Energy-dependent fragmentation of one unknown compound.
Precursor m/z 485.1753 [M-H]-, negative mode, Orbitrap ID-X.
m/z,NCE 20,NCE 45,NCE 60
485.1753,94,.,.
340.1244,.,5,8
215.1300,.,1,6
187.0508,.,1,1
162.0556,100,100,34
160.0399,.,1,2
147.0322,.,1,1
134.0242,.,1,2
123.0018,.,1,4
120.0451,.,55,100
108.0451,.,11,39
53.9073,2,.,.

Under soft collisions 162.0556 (C9H8NO2-) leads; under hard collisions 120.0451 (C7H6NO-) leads.
fragments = 162.0556 C9H8NO2-, 120.0451 C7H6NO-, 108.0451 C6H6NO-
formula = C26H26N6O2S
smiles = C=CC(=O)Nc1cccc(Oc2nc(Nc3ccc(N4CCN(C)CC4)cc3)nc3ccsc23)c1
name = Olmutinib
